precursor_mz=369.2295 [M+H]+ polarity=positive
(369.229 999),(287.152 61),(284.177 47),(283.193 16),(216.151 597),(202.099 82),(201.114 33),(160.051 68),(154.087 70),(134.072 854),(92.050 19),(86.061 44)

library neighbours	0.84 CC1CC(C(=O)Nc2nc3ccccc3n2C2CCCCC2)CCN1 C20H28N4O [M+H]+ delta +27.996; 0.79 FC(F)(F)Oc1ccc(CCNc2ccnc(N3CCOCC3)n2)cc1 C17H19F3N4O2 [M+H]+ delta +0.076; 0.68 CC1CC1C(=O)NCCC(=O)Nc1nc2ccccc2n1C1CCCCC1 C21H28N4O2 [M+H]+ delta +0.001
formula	C21H28N4O2
smiles	O=C(CCCNC(=O)C1CC1)Nc1nc2ccccc2n1C1CCCCC1
instrument	Bruker timsTOF Pro 2
collision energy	20/40/60 eV combined
ccs	190.0
